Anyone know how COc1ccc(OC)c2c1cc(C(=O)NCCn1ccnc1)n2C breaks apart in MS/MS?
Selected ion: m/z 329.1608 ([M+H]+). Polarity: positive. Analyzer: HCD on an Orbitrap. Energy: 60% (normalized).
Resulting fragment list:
S 30-100%: 231.0767 [C12H11N2O3+]
M 5-30%: 246.1001 [C13H14N2O3+], 218.0815 [C12H12NO3+], 190.0863 [C11H12NO2+], 188.0345, 149.0597
W 0-5%: 261.1237 [C14H17N2O3+], 217.0976 [C12H13N2O2+], 188.0708 [C11H10NO2+], 187.0504 [C10H7N2O2+]
